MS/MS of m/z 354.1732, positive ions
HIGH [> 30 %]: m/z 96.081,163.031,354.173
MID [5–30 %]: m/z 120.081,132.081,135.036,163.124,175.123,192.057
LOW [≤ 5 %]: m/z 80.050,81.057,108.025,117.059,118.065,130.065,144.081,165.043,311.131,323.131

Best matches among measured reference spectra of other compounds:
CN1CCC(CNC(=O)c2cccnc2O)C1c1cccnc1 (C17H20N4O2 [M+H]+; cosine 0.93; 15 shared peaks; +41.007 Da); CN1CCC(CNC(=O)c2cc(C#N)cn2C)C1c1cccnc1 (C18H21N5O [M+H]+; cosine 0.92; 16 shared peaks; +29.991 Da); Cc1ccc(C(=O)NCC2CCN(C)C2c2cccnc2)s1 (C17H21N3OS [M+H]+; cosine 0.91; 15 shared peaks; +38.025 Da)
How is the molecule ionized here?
[M+H]+
Exact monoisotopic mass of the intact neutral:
353.1652
Which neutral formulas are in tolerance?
C18H27NO4S (-0.4 ppm), C13H28ClN5O2S (+2.0 ppm), C19H20FN5O (+2.1 ppm), C15H29Cl2N3O2 (+6.3 ppm), C17H30Cl2FNO (-8.3 ppm); 45 CHNOPSFCl formulas within 10 ppm
Deduce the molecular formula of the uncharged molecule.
C19H20FN5O
Looking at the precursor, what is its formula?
C19H21FN5O+
Compound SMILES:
CN1CCC(CNC(=O)c2cc(F)cc3[nH]cnc23)C1c1cccnc1
Which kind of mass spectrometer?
Bruker timsTOF Pro 2
Energy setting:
20/40/60 eV combined
Collision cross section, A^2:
186.4
